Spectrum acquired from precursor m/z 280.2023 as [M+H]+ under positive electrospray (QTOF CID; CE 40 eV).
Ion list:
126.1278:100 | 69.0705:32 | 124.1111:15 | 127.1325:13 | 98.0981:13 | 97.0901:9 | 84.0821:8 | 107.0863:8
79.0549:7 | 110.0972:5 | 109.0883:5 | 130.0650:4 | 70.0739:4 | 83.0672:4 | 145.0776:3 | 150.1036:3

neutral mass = 279.1947
diagnostic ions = 84.0821 = tetrahydropyridinium (piperidine type)
formula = C15H25N3O2
smiles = CCN1CCC(N(C)C(=O)c2ccc(CN)o2)C(C)C1
